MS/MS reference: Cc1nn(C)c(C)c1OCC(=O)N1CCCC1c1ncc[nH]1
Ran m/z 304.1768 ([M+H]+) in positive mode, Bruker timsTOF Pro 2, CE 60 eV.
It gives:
136.0874 39 C7H10N3+
121.0762 12 C7H9N2+
119.0606 52 C7H7N2+
109.0761 8 C6H9N2+
107.0606 20 C6H7N2+
106.0529 23 C6H6N2+
95.0607 24 C5H7N2+
94.0532 8 C5H6N2+
93.0453 13 C5H5N2+
82.0531 100 C4H6N2+
81.0454 34 C4H5N2+
69.0453 8 C3H5N2+
